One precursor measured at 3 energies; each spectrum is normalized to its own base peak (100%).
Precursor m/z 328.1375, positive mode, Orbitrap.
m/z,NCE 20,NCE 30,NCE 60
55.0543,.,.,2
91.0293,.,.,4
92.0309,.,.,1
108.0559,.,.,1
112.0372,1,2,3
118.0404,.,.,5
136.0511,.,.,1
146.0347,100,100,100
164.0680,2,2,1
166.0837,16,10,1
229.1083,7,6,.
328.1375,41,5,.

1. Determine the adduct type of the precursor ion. [M+H]+
2. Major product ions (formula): 166.0837 C7H11F3N+; 146.0347 C7H4N3O+
3. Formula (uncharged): C14H16F3N5O
4. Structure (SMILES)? O=C(NC1CCN(CC(F)(F)F)CC1)c1cnn2ccncc12
